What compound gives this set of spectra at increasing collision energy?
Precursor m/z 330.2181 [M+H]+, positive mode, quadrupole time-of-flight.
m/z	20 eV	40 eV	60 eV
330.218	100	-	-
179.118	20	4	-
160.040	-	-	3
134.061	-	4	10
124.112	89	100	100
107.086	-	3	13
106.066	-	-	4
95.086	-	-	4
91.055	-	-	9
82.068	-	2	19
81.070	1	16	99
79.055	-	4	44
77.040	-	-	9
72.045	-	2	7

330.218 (C19H28N3O2+) dominates at low energy and 124.112 (C8H14N+) at high energy.
FRAGMENTS: 179.118 C10H15N2O+; 134.061 C8H8NO+; 124.112 C8H14N+; 107.086 C8H11+; 81.070 C6H9+; 79.055 C6H7+
FORMULA: C19H27N3O2
SMILES: Cc1cc(NC(=O)C2CC3CCCCC3N2)ccc1C(=O)N(C)C
